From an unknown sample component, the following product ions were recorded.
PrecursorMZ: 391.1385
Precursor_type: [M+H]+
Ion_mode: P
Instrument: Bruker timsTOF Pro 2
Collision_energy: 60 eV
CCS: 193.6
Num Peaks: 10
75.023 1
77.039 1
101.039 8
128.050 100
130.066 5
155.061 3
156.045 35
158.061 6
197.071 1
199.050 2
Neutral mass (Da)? 390.1304. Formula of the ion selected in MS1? C19H18F3N4O2+. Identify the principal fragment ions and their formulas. 158.061 C10H8NO+; 156.045 C10H6NO+; 130.066 C9H8N+; 128.050 C9H6N+. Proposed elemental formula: C19H17F3N4O2. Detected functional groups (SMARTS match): amide, benzene ring, pyridine, piperidine, trifluoromethyl. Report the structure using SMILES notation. O=C(c1cnc2ccccc2c1)N1CCCCC1c1nnc(CC(F)(F)F)o1. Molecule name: 3-{2-[5-(2,2,2-trifluoroethyl)-1,3,4-oxadiazol-2-yl]piperidine-1-carbonyl}quinoline.
